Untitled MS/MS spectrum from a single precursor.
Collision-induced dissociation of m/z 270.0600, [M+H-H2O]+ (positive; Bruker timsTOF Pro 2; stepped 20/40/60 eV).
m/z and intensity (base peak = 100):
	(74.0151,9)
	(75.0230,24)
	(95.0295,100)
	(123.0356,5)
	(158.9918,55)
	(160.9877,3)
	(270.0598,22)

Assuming [M+H-H2O]+, subtracting the adduct gives 270.0600 + 17.0033 = 287.0633 Da for the neutral.
Of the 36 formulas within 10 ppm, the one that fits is C12H14FNO4S (+1.9 ppm, RDBE 6).
Taking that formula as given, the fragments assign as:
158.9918 C6H4FO2S+, loss of C6H9NO
123.0356 C3H9NO2S+, loss of C9H4FO
95.0295 C6H4F+, loss of C6H9NO3S
75.0230 C6H3+, loss of C6H10FNO3S
74.0151 C6H2+, loss of C6H11FNO3S
Fragment-to-structure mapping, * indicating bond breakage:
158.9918 *S(=O)(=O)c1ccc(F)cc1
95.0295 *c1ccc(F)cc1
75.0230 *c1ccc(*)cc1
74.0151 *c1ccc(*)cc1
The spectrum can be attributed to rac-(1R,3S)-3-(4-fluorobenzenesulfonamido)cyclopentane-1-carboxylic acid, C12H14FNO4S, O=C(O)C1CCC(NS(=O)(=O)c2ccc(F)cc2)C1.
